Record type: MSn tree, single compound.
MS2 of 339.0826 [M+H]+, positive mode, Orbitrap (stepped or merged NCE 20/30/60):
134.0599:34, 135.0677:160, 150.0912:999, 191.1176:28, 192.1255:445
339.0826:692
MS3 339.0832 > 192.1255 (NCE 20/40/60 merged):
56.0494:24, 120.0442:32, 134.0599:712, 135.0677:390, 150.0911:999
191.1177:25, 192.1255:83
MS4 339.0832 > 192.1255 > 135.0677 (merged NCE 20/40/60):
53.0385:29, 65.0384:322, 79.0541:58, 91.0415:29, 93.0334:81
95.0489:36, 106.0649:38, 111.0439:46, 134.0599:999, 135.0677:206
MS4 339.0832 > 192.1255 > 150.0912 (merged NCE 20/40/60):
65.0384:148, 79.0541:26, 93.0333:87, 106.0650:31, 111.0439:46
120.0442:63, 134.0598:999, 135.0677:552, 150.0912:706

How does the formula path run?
C15H19N2O3S2+ -(C4H3O2S2)-> C11H16N2O+ -(C3H7N)-> C8H9NO+
C15H19N2O3S2+ -(C4H3O2S2)-> C11H16N2O+ -(C2H4N)-> C9H12NO+
Provide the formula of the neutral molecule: C15H18N2O3S2. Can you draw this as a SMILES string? COc1ccccc1N1CCN(S(=O)(=O)c2cccs2)CC1.
